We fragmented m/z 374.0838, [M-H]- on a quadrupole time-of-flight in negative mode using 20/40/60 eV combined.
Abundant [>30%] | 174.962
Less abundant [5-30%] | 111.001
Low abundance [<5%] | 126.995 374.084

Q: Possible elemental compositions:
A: C16H22ClNO5S (+0.9 ppm), C9H19ClF5N5OS (-2.2 ppm), C25H13NO3 (+4.1 ppm), C13H21Cl2F2N3O3 (-4.6 ppm), C11H15F5N5O2P (+7.3 ppm); 130 CHNOPSFCl formulas within 10 ppm
Q: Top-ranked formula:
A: C16H22ClNO5S
Q: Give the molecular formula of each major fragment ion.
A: 174.962 C6H4ClO2S-; 111.001 C6H4Cl-
Q: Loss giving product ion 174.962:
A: C10H17NO3
Q: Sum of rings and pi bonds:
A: 6
Q: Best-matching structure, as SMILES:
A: O=C(CCS(=O)(=O)c1cccc(Cl)c1)NCC1(CO)CCOCC1
